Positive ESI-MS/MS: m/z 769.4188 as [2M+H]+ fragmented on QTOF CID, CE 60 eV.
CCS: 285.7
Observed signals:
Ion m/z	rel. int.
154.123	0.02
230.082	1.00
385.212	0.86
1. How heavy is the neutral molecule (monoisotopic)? 384.2049
2. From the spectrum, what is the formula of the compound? C22H28N2O4
3. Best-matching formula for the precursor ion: C44H57N4O8+
4. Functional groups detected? amide; imide; benzene ring; piperidine
5. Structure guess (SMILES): CCCCN1C(=O)c2ccc(C(=O)N3CCC(C4CCOC4)CC3)cc2C1=O
